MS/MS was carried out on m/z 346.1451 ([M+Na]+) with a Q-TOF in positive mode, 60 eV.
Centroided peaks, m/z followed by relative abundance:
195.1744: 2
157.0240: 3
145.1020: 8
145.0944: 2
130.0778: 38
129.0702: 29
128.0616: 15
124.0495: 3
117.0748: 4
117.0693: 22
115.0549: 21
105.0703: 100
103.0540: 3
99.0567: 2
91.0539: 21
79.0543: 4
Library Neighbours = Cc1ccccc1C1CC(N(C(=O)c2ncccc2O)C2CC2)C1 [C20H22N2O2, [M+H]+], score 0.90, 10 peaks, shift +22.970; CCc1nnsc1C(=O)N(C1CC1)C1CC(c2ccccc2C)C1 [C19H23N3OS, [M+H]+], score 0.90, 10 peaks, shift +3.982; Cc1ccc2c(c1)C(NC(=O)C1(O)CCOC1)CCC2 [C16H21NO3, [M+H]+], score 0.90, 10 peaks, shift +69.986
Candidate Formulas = C17H25NO3S (+1.1 ppm), C15H27F2NS2 (+1.8 ppm), C12H26ClN5OS (+3.8 ppm), C13H27ClN3O2P (+9.1 ppm); 27 CHNOPSFCl formulas within 10 ppm
Formula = C17H25NO3S
Diagnostic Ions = 91.0539 = benzyl/tropylium
Rdbe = 6
Name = N-[cyclopropyl(2-methylphenyl)methyl]-1-(oxan-4-yl)methanesulfonamide
Smiles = Cc1ccccc1C(NS(=O)(=O)CC1CCOCC1)C1CC1
